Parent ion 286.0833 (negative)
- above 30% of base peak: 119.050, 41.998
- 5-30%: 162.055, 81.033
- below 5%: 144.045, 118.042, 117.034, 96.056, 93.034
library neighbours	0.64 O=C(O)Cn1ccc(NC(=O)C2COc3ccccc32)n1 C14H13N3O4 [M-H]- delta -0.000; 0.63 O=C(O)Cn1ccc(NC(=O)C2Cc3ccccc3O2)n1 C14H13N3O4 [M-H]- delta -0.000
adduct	[M-H]-
neutral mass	287.0906
formula	C14H13N3O4
fragments	162.055 C9H8NO2-, 119.050 C8H7O-, 81.033 C3H3N3-, 41.998 CNO-
groups	carboxylic acid; amide; benzene ring; pyrazole
smiles	O=C(O)Cn1ccc(NC(=O)c2ccc3c(c2)CCO3)n1
instrument	Orbitrap ID-X
collision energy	NCE 60
